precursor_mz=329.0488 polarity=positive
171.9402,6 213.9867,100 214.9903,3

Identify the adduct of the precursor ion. [M+H]+. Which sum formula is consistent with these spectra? C13H17BrN2O3. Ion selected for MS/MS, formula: C13H18BrN2O3+. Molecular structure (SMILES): c1c(Br)cc(C(=O)N(CC(=O)O)C2CC2)n1C(C)C. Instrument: Bruker timsTOF Pro 2. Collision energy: 20 eV. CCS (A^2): 229.7.
